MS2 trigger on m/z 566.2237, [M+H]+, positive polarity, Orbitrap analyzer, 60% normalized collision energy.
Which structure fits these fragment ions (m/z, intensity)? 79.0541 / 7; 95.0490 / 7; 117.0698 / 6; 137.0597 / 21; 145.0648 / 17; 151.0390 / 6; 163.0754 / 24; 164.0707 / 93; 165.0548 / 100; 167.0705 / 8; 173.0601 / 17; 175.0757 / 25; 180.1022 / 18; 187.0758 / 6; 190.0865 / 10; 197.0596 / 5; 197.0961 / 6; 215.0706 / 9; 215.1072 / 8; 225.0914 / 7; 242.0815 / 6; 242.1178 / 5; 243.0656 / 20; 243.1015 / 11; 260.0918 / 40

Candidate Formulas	C15H33ClF5N9O6 (+0.3 ppm), C27H35NO12 (+0.9 ppm), C27H40ClF3NO2PS (+1.1 ppm), C23H39F4NO6S2 (+1.6 ppm), C25H38Cl2F5NO3 (+2.7 ppm); 235 CHNOPSFCl formulas within 5 ppm
Formula	C27H35NO12
Fragments	260.0918 C14H14NO4+; 243.0656 C14H11O4+; 180.1022 C10H14NO2+; 175.0757 C11H11O2+; 165.0548 C9H9O3+; 164.0707 C9H10NO2+; 163.0754 C10H11O2+; 137.0597 C8H9O2+
Rdbe	11
Class	Prenol lipids / Terpene glycosides
Groups	ester, amide, phenol, alcohol, methoxy, glycoside, benzene ring
Smiles	C=CC1C(OC2OC(CO)C(O)C(O)C2O)OC=C(C(=O)OC)C1CC1c2cc(O)c(O)cc2CCN1C(C)=O
Name	Ipecoside
Main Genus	Carapichea
